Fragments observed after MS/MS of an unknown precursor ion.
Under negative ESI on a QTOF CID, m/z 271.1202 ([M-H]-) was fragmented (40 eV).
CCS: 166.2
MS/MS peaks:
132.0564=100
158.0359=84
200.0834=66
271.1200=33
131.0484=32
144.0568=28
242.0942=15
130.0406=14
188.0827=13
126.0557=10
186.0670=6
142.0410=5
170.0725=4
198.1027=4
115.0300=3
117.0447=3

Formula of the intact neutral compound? C14H16N4O2. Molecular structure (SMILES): CC1(C(=O)Nc2cc3cc[nH]c3cn2)CCC(=O)NC1.
